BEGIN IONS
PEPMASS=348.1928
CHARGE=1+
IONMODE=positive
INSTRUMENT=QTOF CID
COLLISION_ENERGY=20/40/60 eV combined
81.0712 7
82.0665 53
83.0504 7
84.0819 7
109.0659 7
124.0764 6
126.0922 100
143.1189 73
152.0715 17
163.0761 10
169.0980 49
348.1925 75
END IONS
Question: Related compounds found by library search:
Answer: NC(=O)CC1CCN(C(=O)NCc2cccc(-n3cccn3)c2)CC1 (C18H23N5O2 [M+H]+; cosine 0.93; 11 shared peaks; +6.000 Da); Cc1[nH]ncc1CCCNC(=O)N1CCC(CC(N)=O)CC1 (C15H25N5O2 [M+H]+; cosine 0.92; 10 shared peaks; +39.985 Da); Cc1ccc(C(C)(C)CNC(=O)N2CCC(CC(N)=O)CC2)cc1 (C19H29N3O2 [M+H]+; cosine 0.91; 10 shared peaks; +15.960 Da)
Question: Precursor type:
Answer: [M+H]+
Question: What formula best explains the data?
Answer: C18H25N3O4
Question: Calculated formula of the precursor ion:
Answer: C18H26N3O4+
Question: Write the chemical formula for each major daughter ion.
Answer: 169.0980 C8H13N2O2+; 163.0761 C10H11O2+; 152.0715 C8H10NO2+; 143.1189 C7H15N2O+; 126.0922 C7H12NO+; 109.0659 C7H9O+; 83.0504 C5H7O+; 82.0665 C5H8N+
Question: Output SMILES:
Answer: NC(=O)CC1CCN(C(=O)NCCc2ccc3c(c2)OCCO3)CC1
Question: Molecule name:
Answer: 4-(carbamoylmethyl)-N-[2-(2,3-dihydro-1,4-benzodioxin-6-yl)ethyl]piperidine-1-carboxamide
